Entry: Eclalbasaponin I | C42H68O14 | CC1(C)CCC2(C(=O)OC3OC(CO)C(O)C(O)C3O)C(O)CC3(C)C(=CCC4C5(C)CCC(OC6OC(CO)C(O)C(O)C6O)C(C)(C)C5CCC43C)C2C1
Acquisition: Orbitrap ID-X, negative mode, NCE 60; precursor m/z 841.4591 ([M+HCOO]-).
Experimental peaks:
large (above 30% of base peak):
59.013 [C2H3O2-]	71.013 [C3H3O2-]	73.029	85.029 [C4H5O2-]	101.024	113.024
medium (5-30%):
83.013 [C4H3O2-]
